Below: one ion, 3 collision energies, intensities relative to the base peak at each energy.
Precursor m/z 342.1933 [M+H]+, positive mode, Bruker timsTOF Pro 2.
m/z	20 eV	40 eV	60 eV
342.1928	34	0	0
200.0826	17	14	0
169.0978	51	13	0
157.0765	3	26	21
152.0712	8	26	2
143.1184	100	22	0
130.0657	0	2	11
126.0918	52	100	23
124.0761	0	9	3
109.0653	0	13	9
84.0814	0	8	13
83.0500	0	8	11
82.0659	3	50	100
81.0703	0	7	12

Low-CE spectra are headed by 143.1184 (C7H15N2O+); high-CE spectra are headed by 82.0659 (C5H8N+).
1. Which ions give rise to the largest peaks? 200.0826 C11H10N3O+, 169.0978 C8H13N2O2+, 157.0765 C10H9N2+, 152.0712 C8H10NO2+, 143.1184 C7H15N2O+, 126.0918 C7H12NO+, 109.0653 C7H9O+, 84.0814 C5H10N+
2. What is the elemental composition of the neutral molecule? C18H23N5O2
3. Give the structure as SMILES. NC(=O)CC1CCN(C(=O)NCc2cccc(-n3cccn3)c2)CC1
4. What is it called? 4-(carbamoylmethyl)-N-{[3-(1H-pyrazol-1-yl)phenyl]methyl}piperidine-1-carboxamide
